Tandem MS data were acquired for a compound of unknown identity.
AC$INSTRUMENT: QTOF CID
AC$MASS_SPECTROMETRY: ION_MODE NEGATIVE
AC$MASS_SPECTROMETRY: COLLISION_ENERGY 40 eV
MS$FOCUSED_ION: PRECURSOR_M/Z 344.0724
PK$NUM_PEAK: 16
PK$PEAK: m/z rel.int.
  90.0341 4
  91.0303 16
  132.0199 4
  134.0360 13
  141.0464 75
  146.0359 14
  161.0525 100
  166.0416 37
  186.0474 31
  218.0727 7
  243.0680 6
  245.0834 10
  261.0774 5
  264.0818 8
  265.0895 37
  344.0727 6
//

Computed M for [M-H]-: 344.0724 + 1.0073 = 345.0797
There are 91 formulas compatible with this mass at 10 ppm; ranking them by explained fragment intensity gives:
C11H10F3N7O3 -0.1 ppm, 100%
C14H20NO5PS -0.9 ppm, 100%
C12H14F2N5O3P -1.6 ppm, 100%
C16H13ClFN5O +1.2 ppm, 98%
Equally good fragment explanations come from C16H13ClFN5O and C11H10F3N7O3. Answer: C16H13ClFN5O, with +1.2 ppm error and RDBE 12.
Key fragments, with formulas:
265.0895 C15H10FN4-, loss of CH2ClNO
161.0525 C9H6FN2-, loss of C7H6ClN3O
146.0359 C7H4N3O-, loss of C9H8ClFN2
134.0360 C6H4N3O-, loss of C10H8ClFN2
91.0303 C5H3N2-, loss of C11H9ClFN3O
The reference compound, NC(=O)c1cnc(NCc2ccc(-n3ccnc3)c(F)c2)c(Cl)c1, has the formula C16H13ClFN5O.
